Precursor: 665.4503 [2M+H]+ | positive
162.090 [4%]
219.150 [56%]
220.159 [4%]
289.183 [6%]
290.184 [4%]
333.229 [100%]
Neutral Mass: 332.2212
Formula: C18H28N4O2
Groups: secondary amine; urea; pyridine; piperidine
Name: N,N-dimethyl-4-{[(2R,3S)-2-(pyridin-4-yl)oxan-3-yl]amino}piperidine-1-carboxamide
Smiles: CN(C)C(=O)N1CCC(NC2CCCOC2c2ccncc2)CC1
Instrument: Bruker timsTOF Pro 2
Collision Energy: 40 eV
Ccs: 258.6
